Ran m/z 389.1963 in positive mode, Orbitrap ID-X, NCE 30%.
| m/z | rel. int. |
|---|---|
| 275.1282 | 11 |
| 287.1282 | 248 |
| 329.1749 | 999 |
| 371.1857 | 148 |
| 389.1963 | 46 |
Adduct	[M+H]+
Neutral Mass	388.1886
Precursor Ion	C22H29O6+
Fragments	371.1857 C22H27O5+, 329.1749 C20H25O4+, 287.1282 C17H19O4+
Neutral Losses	H2O (water) to 371.1857; C2H4O2 (acetic acid) to 329.1749
Formula	C22H28O6
Rdbe	9
Class	Organoheterocyclic compounds > Benzopyrans > 1-benzopyrans
Groups	carboxylic acid; ketone; phenol; benzene ring
Smiles	CCCC(CC(=O)O)c1c2c(c(O)c3c1OC(C)C(C)C3=O)C=CC(C)(C)O2
Name	Isoapetalic acid
Main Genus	Calophyllum
